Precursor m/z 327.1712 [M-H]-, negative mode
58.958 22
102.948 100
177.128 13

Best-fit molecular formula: C19H24N2O3
Which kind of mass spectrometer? Orbitrap ID-X
Energy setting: 60% (normalized)
